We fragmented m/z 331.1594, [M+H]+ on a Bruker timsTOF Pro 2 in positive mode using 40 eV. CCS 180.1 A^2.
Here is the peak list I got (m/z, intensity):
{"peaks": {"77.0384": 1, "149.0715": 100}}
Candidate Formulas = C17H22N4OS (+2.1 ppm), C12H28FN2O3PS (-6.4 ppm), C13H28ClFN2O2S (-6.9 ppm); 45 CHNOPSFCl formulas within 10 ppm
Formula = C17H22N4OS
Smiles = Cc1cnc(C2CCN(C(=O)c3cc4n(n3)CCCC4)CC2)s1
